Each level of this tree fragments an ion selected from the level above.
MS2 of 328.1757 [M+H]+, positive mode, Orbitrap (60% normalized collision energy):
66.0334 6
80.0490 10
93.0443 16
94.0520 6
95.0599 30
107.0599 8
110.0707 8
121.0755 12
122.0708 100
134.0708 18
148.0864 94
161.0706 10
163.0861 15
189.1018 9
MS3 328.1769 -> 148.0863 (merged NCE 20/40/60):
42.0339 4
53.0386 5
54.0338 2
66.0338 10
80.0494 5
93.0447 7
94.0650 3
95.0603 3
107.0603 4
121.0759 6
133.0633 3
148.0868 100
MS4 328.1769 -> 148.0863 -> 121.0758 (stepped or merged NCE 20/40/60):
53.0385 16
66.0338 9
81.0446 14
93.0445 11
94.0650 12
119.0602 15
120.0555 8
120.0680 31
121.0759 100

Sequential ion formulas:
C17H22N5O2+ -(C9H12N2O2)-> C8H10N3+ -(CHN)-> C7H9N2+
Neutral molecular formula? C17H21N5O2. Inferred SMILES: c12onc(C(=O)N(C)C3CN(c4ccc(C)nn4)C3)c1CCCC2.
